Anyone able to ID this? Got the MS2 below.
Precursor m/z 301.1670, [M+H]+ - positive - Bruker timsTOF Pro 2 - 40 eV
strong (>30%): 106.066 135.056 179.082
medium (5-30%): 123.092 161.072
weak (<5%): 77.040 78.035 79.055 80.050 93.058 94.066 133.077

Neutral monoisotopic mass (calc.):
300.1586
Which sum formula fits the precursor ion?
C16H21N4O2+
MS2 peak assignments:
179.082 C9H11N2O2+, 161.072 C9H9N2O+, 135.056 C7H7N2O+, 123.092 C7H11N2+, 106.066 C7H8N+, 94.066 C6H8N+
The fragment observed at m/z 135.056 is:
C7H7N2O+
The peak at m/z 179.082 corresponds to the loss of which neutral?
C7H10N2
Top-ranked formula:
C16H20N4O2
Ring/double-bond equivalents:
9
Functional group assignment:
amide; pyridine; pyrazole
Report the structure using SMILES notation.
c1ncccc1CCNC(=O)c1n[nH]c2c1CC(C)OC2C
